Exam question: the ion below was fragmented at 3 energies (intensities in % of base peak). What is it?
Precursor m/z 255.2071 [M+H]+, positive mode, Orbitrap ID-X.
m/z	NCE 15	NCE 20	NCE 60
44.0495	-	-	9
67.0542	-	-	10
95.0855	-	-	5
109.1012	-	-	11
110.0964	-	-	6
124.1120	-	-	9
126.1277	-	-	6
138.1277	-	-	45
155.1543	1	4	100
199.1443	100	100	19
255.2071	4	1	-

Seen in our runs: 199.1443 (C10H19N2O2+) tops the low-energy scan, 155.1543 (C9H19N2+) tops the high-energy scan.
Question: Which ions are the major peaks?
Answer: 199.1443 C10H19N2O2+, 155.1543 C9H19N2+, 138.1277 C9H16N+, 109.1012 C8H13+
Question: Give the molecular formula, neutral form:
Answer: C14H26N2O2
Question: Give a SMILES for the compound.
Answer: CC(C)(C)OC(=O)N1CCC2(CCCNC2)CC1
